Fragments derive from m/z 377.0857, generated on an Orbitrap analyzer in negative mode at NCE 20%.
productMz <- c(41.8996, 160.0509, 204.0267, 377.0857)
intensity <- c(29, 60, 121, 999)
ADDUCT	[M-H]-
CANDIDATE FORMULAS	C11H14F3N8O2P (+0.1 ppm), C25H15ClN2 (+1.6 ppm), C17H13F3N4O3 (-2.6 ppm), C24H20Cl2 (-3.3 ppm); 82 CHNOPSFCl formulas within 5 ppm
FORMULA	C17H13F3N4O3
PRECURSOR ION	C17H12F3N4O3-
FRAGMENTS	160.0509 C8H6N3O-
SMILES	O=C(c1cccc(OC(F)(F)F)c1)N1CCc2nc3cc[nH]n3c(=O)c2C1
NAME	7-[3-(trifluoromethoxy)benzoyl]-5,6,7,8-tetrahydropyrazolo[1,5-a]pyrido[4,3-d]pyrimidin-9(1H)-one
